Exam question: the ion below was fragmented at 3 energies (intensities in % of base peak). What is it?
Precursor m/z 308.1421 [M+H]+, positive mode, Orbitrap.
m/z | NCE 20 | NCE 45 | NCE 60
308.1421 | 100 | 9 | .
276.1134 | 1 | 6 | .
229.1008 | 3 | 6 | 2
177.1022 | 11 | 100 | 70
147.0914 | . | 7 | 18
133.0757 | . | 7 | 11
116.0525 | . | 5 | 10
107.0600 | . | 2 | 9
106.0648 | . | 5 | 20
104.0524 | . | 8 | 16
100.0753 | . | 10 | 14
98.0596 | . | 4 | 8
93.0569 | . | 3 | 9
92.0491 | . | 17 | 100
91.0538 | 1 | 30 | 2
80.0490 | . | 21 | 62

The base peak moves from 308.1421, C15H22N3O2S+, at the lowest energy to 92.0491, C6H6N+, at the highest.
- Which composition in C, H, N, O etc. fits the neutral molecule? C15H21N3O2S
- Structure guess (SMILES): O=C(C1CN(Cc2ccncc2)CCO1)N1CCSCC1
